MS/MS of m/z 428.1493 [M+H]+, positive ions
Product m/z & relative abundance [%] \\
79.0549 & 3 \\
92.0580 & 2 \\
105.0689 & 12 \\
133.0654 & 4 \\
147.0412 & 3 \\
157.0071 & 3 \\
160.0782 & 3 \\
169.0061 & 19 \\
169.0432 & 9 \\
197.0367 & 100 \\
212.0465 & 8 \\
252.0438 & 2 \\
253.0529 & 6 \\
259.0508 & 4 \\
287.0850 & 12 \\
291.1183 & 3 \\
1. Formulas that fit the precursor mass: C21H22ClN5O3 (+2.1 ppm), C19H23F6NOS (+3.7 ppm), C12H28Cl2FN5O6 (+4.6 ppm); 185 CHNOPSFCl formulas within 10 ppm
2. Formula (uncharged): C21H22ClN5O3
3. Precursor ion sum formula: C21H23ClN5O3+
4. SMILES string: Cc1nnnn1C(Cc1ccccc1)C(=O)NCc1cc(Cl)c2c(c1)OCCCO2
5. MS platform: Bruker timsTOF Pro 2
6. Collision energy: 40 eV
7. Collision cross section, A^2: 200.4
